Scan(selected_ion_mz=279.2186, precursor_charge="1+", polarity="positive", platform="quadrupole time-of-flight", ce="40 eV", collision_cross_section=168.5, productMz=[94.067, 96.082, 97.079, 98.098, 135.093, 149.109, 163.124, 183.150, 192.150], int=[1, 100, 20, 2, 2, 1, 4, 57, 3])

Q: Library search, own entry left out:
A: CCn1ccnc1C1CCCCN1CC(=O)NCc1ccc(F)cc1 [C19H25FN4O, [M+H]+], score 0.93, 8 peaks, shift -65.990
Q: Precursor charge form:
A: [M+H]+
Q: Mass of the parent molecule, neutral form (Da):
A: 278.2107
Q: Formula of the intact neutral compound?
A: C15H26N4O
Q: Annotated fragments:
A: 183.150 C10H19N2O+; 163.124 C10H15N2+; 96.082 C6H10N+
Q: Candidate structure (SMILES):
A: CCCNC(=O)CN1CCCCC1c1nccn1CC
